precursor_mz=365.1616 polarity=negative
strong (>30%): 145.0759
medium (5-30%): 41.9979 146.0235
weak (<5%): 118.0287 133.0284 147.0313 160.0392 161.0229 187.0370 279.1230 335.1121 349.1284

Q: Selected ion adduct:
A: [M-H]-
Q: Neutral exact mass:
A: 366.1692
Q: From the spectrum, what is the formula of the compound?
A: C20H22N4O3
Q: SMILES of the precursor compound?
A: COc1ccc(Cc2n[nH]c(Nc3cc(C)cc(C)c3)nc2=O)cc1OC
Q: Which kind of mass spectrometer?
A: Orbitrap ID-X
Q: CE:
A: NCE 60
